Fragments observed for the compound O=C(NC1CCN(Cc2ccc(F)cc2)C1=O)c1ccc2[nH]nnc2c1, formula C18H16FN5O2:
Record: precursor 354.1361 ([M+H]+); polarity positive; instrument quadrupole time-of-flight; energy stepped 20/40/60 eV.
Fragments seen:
83.0294:3 90.0346:40 109.0455:60 118.0298:68 146.0357:100 192.0824:12 308.1308:2 336.1261:49 354.1366:63
